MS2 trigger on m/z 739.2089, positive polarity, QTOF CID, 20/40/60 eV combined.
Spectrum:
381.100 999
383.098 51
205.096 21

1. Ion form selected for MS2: [2M+Na]+
2. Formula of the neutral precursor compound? C16H20ClFN2O4
3. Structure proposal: CNC(=O)C1(COC)CCCN1C(=O)COc1ccc(Cl)c(F)c1
